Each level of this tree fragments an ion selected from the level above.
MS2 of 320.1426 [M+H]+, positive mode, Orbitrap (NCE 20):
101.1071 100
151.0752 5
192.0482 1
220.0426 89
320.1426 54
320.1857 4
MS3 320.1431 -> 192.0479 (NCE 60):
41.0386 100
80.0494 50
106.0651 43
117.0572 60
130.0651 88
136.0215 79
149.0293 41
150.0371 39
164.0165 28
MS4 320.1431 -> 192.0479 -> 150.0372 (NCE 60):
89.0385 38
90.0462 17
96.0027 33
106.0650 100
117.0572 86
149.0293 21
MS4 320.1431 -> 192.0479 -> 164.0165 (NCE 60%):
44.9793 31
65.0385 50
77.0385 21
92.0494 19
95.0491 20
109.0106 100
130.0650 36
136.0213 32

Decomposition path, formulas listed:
C16H22N3O2S+ -(C6H12N2O)-> C10H10NOS+ -(C2H2O)-> C8H8NS+
C16H22N3O2S+ -(C6H12N2O)-> C10H10NOS+ -(C2H4)-> C8H6NOS+
Proposed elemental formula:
C16H21N3O2S
Enter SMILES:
CN1CCN(C(=O)CC2CSc3ccccc3NC2=O)CC1
